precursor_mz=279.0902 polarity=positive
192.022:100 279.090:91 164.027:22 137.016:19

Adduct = [M+H]+
Neutral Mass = 278.0822
Candidate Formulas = C7H14F4N4OS (+1.7 ppm), C14H15ClN2O2 (+2.6 ppm), C6H13F3N4O5 (-3.2 ppm), C8H16F2O8 (+5.8 ppm); 39 CHNOPSFCl formulas within 10 ppm
Formula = C14H15ClN2O2
Precursor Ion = C14H16ClN2O2+
Smiles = Clc1cccc(-c2nc(CN3CCOCC3)co2)c1
Instrument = Bruker timsTOF Pro 2
Collision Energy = 20 eV
Ccs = 166.1
